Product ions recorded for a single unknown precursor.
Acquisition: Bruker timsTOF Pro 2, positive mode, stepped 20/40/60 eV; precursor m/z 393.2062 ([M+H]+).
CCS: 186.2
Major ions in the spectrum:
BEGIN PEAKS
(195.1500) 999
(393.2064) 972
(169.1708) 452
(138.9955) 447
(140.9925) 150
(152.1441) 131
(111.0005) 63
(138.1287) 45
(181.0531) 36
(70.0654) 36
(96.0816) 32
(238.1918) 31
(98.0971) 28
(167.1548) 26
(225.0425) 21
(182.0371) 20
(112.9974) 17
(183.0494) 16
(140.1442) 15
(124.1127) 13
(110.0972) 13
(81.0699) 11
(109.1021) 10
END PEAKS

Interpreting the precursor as [M+H]+ gives M = 393.2062 - 1.0073, i.e. 392.1989 Da.
10 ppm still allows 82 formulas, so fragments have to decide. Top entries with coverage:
C13H29ClN10S +0.9 ppm, 92%
C20H29ClN4O2 +2.6 ppm, 92%
C15H29FN6O3S -4.2 ppm, 94%
Spectrum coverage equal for C20H29ClN4O2 and C15H29FN6O3S. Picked C20H29ClN4O2, +2.6 ppm, RDBE 8.
Breaking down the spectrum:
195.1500 C11H19N2O+, loss of C9H11ClN2O
169.1708 C10H21N2+, loss of C10H9ClN2O2
152.1441 C10H18N+, loss of C10H12ClN3O2
138.9955 C7H4ClO+, loss of C13H26N4O
111.0005 C6H4Cl+, loss of C14H26N4O2
Identity: 4-chloro-N-(2-{[3-(1-methylpiperidin-4-yl)pyrrolidine-1-carbonyl]amino}ethyl)benzamide, C20H29ClN4O2, structure CN1CCC(C2CCN(C(=O)NCCNC(=O)c3ccc(Cl)cc3)C2)CC1.
